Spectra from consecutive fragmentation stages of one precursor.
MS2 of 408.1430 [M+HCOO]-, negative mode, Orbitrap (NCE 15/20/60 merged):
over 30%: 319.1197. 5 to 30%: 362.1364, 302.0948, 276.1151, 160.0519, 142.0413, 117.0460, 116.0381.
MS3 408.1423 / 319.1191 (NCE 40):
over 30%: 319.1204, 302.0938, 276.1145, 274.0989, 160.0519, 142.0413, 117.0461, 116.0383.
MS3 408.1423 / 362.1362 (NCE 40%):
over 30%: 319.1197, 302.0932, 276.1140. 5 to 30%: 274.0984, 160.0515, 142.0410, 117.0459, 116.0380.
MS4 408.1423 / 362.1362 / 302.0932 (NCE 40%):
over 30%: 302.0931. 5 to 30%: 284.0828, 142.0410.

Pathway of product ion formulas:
C19H18N7O4-, minus CH2O2 gives C18H16N7O2-
FORMULA: C18H17N7O2
SMILES: NC(=O)C1Cc2ccccc2CN1C(=O)c1cccc(-n2nnnc2N)c1
